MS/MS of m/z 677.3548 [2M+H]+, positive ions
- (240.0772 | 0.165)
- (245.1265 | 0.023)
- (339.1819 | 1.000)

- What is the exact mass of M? 338.1743
- Molecular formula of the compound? C19H22N4O2
- Major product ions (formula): 339.1819 C19H23N4O2+, 240.0772 C13H10N3O2+
- What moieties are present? amide, benzene ring, pyrimidine
- Can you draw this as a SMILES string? Cc1nccc(C(=O)Nc2ccc(C(=O)N3CCCCCC3)cc2)n1
- Name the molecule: N-[4-(azepane-1-carbonyl)phenyl]-2-methylpyrimidine-4-carboxamide
- MS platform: Bruker timsTOF Pro 2
- Which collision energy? stepped 20/40/60 eV
- CCS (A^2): 272.0
